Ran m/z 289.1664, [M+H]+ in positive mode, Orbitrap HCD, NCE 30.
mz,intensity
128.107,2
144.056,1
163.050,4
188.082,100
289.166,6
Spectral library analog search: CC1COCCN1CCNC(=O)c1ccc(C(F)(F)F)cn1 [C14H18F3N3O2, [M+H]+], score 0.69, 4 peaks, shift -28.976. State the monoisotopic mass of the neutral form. 288.1586. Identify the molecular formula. C15H20N4O2. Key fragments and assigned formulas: 188.082 C10H10N3O+. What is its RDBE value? 8. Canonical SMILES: CC1COCCN1CCNC(=O)c1cn2ccccc2n1.
